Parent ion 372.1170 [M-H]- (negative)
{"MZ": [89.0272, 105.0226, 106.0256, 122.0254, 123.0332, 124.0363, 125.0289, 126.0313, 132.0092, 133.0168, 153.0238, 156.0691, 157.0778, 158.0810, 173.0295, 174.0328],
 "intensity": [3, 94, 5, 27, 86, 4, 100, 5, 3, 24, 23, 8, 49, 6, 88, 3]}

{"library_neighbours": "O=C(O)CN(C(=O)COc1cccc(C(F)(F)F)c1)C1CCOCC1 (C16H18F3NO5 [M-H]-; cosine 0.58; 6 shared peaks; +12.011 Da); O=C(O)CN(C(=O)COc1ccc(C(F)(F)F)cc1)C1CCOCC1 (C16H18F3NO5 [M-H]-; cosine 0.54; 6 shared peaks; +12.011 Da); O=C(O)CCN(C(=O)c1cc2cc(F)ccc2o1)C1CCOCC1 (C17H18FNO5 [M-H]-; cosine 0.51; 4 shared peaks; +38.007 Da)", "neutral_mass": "373.1238", "formula": "C19H17F2N3O3", "fragments": "173.0295 C7H5F2NO2-, 156.0691 C10H8N2-", "smiles": "COc1ccc(NC(=O)c2nc(-c3ccccc3)[nH]c2C)cc1OC(F)F", "instrument": "Bruker timsTOF Pro 2", "collision_energy": "60 eV", "ccs": "193.2"}
